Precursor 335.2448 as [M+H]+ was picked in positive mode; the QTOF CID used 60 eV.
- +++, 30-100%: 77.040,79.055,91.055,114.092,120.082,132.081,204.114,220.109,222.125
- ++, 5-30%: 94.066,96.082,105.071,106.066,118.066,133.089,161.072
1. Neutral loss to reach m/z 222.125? C7H15N
2. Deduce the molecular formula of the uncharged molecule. C18H30N4O2
3. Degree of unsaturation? 6
4. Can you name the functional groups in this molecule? amide; tertiary amine; piperidine; pyrazole
5. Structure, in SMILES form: NC(=O)c1cc(C2CCCN(CCOC3CCCCCC3)C2)n[nH]1
